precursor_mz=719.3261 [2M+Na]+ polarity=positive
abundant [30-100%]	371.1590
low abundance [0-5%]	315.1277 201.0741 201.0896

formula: C19H20N6O
smiles: O=C(c1cn(C2CCC2)nn1)N1CCc2c(ncn2-c2ccccc2)C1
instrument: Bruker timsTOF Pro 2
collision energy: 20/40/60 eV combined
ccs: 270.7
